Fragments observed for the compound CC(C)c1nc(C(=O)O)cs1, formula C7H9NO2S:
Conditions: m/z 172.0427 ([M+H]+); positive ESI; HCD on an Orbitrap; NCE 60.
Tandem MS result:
strong: [56.979; 83.990 [C3H2NS+]]
medium: [84.974; 126.037 [C6H8NS+]; 172.043 [C7H10NO2S+]]
weak: [41.038 [C3H5+]; 43.054 [C3H7+]; 52.018; 55.054; 58.995; 65.038; 82.065]
